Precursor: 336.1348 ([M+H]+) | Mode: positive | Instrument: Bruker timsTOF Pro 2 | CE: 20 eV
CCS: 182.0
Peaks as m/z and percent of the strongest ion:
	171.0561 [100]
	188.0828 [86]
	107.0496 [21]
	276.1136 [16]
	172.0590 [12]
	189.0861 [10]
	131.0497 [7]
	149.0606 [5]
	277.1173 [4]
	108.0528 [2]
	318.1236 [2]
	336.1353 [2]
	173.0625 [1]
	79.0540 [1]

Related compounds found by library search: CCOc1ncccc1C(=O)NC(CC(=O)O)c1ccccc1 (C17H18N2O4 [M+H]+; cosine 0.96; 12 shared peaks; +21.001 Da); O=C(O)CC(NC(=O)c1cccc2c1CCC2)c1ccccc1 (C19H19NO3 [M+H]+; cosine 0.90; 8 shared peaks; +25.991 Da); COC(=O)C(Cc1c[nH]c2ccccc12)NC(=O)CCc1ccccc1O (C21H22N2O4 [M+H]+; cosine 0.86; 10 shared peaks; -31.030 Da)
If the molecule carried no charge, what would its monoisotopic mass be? 335.1270
So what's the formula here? C19H17N3O3
Exercise: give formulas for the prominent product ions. 276.1136 C17H14N3O+, 188.0828 C10H10N3O+, 171.0561 C10H7N2O+, 149.0606 C9H9O2+, 131.0497 C9H7O+
Proposed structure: O=C(O)CC(NC(=O)c1ccn(-c2ccccc2)n1)c1ccccc1
